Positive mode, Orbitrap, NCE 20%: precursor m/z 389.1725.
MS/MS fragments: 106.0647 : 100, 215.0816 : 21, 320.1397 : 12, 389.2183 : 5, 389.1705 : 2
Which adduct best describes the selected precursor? [M+H]+
Theoretical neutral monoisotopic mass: 388.1648
Molecular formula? C21H20N6O2
Annotated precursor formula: C21H21N6O2+
Enter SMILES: O=C(CCCc1nc(=O)c2ccccc2[nH]1)Nc1ccc(Cn2cncn2)cc1
